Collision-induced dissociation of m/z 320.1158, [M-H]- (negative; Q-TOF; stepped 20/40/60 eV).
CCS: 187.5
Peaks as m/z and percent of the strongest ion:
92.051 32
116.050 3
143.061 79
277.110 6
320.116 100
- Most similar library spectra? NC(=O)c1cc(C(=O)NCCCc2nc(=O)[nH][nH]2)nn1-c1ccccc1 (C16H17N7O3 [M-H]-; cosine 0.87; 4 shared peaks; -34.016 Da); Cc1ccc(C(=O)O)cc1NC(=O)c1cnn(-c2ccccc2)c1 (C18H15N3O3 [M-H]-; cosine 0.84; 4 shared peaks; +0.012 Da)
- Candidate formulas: C17H15N5O2 (+1.6 ppm), C9H16F5N5O2 (+2.1 ppm), C16H19NO6 (+5.7 ppm), C11H19F4NO5 (+9.8 ppm); 47 CHNOPSFCl formulas within 10 ppm
- Which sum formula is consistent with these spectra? C17H15N5O2
- Product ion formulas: 277.110 C16H13N4O-, 143.061 C9H7N2-, 92.051 C6H6N-
- Detected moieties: amide; urea; benzene ring; pyrazole
- Proposed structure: NC(=O)Nc1ccc(NC(=O)c2ccn(-c3ccccc3)n2)cc1
